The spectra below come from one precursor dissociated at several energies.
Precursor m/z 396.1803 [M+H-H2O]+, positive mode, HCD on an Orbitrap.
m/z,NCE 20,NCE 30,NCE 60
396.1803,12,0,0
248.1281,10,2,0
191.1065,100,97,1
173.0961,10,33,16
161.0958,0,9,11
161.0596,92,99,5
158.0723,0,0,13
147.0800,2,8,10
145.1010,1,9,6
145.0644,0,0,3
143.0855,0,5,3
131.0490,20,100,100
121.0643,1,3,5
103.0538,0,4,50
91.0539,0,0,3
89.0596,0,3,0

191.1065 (C12H15O2+) is most intense at low collision energy but is overtaken by 131.0490 (C9H7O+) at high collision energy.
FRAGMENTS	248.1281 C14H18NO3+; 191.1065 C12H15O2+; 173.0961 C12H13O+; 161.0958 C11H13O+; 161.0596 C10H9O2+; 158.0723 C11H10O+; 131.0490 C9H7O+; 103.0538 C8H7+
FORMULA	C23H27NO6
SMILES	COc1ccccc1C1(C(=O)NCCC(O)c2ccc3c(c2)OCO3)CCOCC1
